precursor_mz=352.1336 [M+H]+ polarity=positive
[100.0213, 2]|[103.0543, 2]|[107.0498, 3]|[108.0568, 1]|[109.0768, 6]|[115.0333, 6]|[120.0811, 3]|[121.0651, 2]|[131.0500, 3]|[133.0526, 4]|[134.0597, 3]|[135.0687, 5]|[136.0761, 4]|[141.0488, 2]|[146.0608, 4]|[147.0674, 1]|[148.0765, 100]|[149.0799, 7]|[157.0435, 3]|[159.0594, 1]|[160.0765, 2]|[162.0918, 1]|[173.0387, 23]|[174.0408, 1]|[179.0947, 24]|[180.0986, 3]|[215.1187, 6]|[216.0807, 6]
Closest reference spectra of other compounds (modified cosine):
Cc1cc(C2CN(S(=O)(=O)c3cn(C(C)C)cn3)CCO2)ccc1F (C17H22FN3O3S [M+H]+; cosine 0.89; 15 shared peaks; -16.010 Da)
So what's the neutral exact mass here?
351.1253
Candidate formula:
C16H21N3O4S
For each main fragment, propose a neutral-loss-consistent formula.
179.0947 C10H13NO2+, 148.0765 C9H10NO+, 115.0333 C4H7N2S+
Contained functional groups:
phenol; sulfonamide; benzene ring; morpholine; imidazole
Give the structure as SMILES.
CCn1cc(S(=O)(=O)N2CCOC(c3cccc(O)c3)C2)nc1C
So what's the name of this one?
3-{4-[(1-ethyl-2-methyl-1H-imidazol-4-yl)sulfonyl]morpholin-2-yl}phenol
MS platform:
Bruker timsTOF Pro 2
Collision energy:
40 eV
CCS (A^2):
175.7
